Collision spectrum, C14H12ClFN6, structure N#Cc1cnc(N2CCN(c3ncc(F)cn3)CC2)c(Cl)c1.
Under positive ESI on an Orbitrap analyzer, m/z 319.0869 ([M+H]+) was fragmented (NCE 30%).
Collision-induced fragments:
- +++ (30-100%): 180.9841, 180.0323, 140.0616
- ++ (5-30%): 319.0875, 162.9735, 133.0757
- + (0-5%): 295.0889, 249.0663, 198.9941, 125.0152
